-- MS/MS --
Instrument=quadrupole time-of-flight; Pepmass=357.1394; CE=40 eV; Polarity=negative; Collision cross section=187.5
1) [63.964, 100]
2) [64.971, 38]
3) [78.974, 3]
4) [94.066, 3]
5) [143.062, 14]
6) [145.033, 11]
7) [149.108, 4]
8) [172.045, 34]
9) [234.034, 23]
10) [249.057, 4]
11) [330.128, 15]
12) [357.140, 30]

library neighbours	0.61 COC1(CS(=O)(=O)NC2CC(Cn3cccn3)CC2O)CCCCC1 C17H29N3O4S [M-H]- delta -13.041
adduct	[M-H]-
candidate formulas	C18H22N4O2S (+0.9 ppm), C13H20F2N8S (-9.2 ppm), C15H18N8O3 (-9.8 ppm); 76 CHNOPSFCl formulas within 10 ppm
formula	C18H22N4O2S
fragments	330.128 C17H20N3O2S-, 234.034 C10H8N3O2S-, 172.045 C7H10NO2S-, 64.971 HO2S-, 63.964 O2S-
neutral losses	CHN (hydrogen cyanide) to 330.128
groups	nitrile; sulfonamide; benzene ring; pyrazole
smiles	CC(NS(=O)(=O)CC1(C#N)CCCC1)c1cccc(-n2cccn2)c1
name	1-(1-cyanocyclopentyl)-N-{1-[3-(1H-pyrazol-1-yl)phenyl]ethyl}methanesulfonamide
